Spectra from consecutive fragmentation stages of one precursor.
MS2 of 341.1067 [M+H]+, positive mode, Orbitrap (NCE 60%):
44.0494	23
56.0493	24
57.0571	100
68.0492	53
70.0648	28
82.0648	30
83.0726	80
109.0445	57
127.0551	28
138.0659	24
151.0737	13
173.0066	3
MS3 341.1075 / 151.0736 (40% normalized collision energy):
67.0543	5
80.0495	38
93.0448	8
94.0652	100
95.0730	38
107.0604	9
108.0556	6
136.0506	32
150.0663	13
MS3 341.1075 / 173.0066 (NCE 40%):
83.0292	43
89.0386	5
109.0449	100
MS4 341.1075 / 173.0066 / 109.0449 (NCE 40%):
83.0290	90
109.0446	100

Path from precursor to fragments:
C14H18FN4O3S+, minus C7H9FNO2S gives C7H9N3O+
C14H18FN4O3S+, minus C7H12N4O gives C7H6FO2S+, minus O2S gives C7H6F+
{"formula": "C14H17FN4O3S", "smiles": "Cc1cc(F)cc(S(=O)(=O)N2CCCC(c3n[nH]c(=O)[nH]3)C2)c1"}
